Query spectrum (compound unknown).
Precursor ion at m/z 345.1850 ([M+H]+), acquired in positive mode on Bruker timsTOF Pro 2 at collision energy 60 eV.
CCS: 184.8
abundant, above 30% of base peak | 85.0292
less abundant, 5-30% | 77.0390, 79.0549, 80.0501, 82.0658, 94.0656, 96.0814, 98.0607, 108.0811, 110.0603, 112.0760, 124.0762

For [M+H]+ the neutral molecule weighs 345.1850 - 1.0073 = 344.1777.
Accurate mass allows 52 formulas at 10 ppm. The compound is C16H28N2O4S (+2.2 ppm, 4 rings plus double bonds).
Going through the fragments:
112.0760 C6H10NO+, loss of C10H19NO3S
110.0603 C6H8NO+, loss of C10H21NO3S
108.0811 C7H10N+, loss of C9H19NO4S
98.0607 C5H8NO+, loss of C11H21NO3S
96.0814 C6H10N+, loss of C10H19NO4S
94.0656 C6H8N+, loss of C10H21NO4S
85.0292 C4H5O2+, loss of C12H24N2O2S
82.0658 C5H8N+, loss of C11H21NO4S
79.0549 C6H7+, loss of C10H22N2O4S
Which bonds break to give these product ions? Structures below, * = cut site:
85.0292 *OC1CC1C(*)=O
The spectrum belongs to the C16H28N2O4S compound CCN=S1(=O)CCC2(CC1)CN(C(=O)C1CC1OCC)CCO2.
